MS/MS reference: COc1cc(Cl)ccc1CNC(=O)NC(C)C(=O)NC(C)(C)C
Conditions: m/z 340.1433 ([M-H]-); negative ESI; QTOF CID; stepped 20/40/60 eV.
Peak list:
Major [30-100%] at m/z 143.1191 [C7H15N2O-].
Moderate [5-30%] at m/z 87.0561 [C3H7N2O-] 126.0925 [C7H12NO-].
Minor [0-5%] at m/z 340.1410 [C16H23ClN3O3-].
